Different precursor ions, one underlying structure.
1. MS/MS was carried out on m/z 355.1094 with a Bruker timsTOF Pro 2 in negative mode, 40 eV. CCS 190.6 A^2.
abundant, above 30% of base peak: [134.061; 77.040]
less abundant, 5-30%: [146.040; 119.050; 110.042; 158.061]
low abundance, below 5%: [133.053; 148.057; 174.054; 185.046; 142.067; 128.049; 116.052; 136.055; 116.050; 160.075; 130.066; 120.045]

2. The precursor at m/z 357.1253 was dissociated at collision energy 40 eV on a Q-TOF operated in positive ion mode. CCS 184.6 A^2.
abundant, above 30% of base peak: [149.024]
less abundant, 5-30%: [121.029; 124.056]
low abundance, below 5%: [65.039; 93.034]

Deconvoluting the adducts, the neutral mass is 356.1167 from 355.1094 as [M-H]-; 356.1180 from 357.1253 as [M+H]+.
FORMULA	C19H17FN2O4
FRAGMENTS	from the [M+H]+ precursor, 124.056 C7H7FN+, 121.029 C7H5O2+
SMILES	C1CN(c2ccccc2F)C(=O)C1N(C)C(=O)c1ccc(C(=O)O)cc1
NAME	4-{[1-(2-fluorophenyl)-2-oxopyrrolidin-3-yl](methyl)carbamoyl}benzoic acid
